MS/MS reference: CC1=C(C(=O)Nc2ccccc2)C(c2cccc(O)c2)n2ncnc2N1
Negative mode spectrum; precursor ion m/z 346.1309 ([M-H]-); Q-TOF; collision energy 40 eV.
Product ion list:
M/Z  Height
83.0372  0.42
133.0521  0.20
143.0504  1.00
219.0806  0.03
227.0927  0.02
247.0646  0.16
253.0742  0.13
262.0881  0.71
Collision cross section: 184.4
